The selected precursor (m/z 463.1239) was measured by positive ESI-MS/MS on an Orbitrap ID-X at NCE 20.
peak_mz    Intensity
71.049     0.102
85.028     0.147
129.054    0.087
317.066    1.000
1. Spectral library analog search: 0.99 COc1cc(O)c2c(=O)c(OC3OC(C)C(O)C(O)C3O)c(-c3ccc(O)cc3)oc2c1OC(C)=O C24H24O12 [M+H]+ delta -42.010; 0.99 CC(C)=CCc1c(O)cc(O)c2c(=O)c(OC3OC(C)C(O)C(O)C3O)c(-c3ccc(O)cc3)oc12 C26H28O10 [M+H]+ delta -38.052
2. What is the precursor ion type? [M+H]+
3. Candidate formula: C22H22O11
4. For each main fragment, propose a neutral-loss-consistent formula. 317.066 C16H13O7+, 129.054 C6H9O3+, 85.028 C4H5O2+, 71.049 C4H7O+
5. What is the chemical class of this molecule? Flavonoids / Flavonoid glycosides
6. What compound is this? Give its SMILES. COc1cc(O)c2c(=O)c(OC3OC(C)C(O)C(O)C3O)c(-c3ccc(O)cc3)oc2c1O
